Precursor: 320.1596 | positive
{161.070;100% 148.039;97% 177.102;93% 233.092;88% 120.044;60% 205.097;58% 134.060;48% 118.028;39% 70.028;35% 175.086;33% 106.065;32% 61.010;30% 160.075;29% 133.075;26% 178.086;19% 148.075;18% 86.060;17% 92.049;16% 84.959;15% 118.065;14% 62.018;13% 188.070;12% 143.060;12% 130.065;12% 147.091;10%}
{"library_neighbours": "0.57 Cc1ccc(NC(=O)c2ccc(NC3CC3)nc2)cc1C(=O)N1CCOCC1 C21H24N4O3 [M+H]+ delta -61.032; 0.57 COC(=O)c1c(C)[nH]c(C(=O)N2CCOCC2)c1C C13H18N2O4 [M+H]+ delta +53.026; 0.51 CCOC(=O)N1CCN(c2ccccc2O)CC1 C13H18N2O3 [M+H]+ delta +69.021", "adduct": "[M+H]+", "formula": "C16H21N3O4", "precursor_ion": "C16H22N3O4+", "smiles": "C1COCCN1C(=O)c1cc(N)cc(C(=O)N2CCOCC2)c1", "instrument": "Orbitrap ID-X", "collision_energy": "NCE 60%"}
